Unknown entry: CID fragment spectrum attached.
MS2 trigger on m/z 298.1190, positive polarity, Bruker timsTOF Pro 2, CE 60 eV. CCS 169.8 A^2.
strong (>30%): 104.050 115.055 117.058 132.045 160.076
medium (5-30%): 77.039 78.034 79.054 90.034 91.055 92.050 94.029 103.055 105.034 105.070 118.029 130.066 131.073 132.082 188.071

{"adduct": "[M+H]+", "neutral_mass": "297.1113", "precursor_ion": "C16H16N3O3+", "fragments": "160.076 C10H10NO+; 117.058 C8H7N+; 104.050 C7H6N+", "diagnostic_ions": "77.039 = phenyl", "formula": "C16H15N3O3", "rdbe": "11", "groups": "amide, lactam, phenol, benzene ring, pyridine", "smiles": "O=C(Nc1ncccc1O)c1cccc(N2CCCC2=O)c1", "name": "N-(3-hydroxypyridin-2-yl)-3-(2-oxopyrrolidin-1-yl)benzamide"}
